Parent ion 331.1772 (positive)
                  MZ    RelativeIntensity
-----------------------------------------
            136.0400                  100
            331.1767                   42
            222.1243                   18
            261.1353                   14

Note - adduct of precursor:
[M+H]+
What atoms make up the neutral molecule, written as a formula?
C17H22N4O3
MS2 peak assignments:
261.1353 C13H17N4O2+; 222.1243 C11H16N3O2+; 136.0400 C7H6NO2+
Structure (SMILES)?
CC(C)c1nc(C2CCCN(C(=O)c3ccc(=O)n(C)c3)C2)no1
Which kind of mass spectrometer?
Bruker timsTOF Pro 2
Which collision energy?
20 eV
CCS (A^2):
183.6
